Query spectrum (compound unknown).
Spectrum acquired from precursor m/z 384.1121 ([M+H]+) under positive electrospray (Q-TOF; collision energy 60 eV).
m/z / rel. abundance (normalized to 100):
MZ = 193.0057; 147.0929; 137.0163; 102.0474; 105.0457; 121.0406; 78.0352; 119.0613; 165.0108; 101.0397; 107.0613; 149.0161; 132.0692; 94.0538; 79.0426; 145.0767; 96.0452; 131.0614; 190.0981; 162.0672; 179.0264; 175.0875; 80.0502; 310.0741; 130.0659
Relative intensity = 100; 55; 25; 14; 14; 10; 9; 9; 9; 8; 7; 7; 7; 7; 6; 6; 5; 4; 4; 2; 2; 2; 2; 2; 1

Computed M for [M+H]+: 384.1121 - 1.0073 = 383.1048
Mass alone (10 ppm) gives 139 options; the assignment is C20H18ClN3O3, error +3.0 ppm, RDBE 13.
Consistent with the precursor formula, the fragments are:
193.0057 C10H6ClO2+, loss of C10H13N3O
165.0108 C9H6ClO+, loss of C11H13N3O2
149.0161 C9H6Cl+, loss of C11H13N3O3
137.0163 C8H6Cl+, loss of C12H13N3O3
102.0474 C8H6+, loss of C12H13ClN3O3
101.0397 C8H5+, loss of C12H14ClN3O3
94.0538 C5H6N2+, loss of C15H13ClNO3
79.0426 C5H5N+, loss of C15H14ClN2O3
78.0352 C5H4N+, loss of C15H15ClN2O3
Suggested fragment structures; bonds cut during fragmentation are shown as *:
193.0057 *C(=O)c1oc2ccc(Cl)cc2c1C
165.0108 *c1oc2ccc(Cl)cc2c1C
94.0538 *N(*)c1cccnc1
79.0426 *c1cccnc1
Taken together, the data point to Cc1c(C(=O)NC2CCCN(c3cccnc3)C2=O)oc2ccc(Cl)cc12 (C20H18ClN3O3).
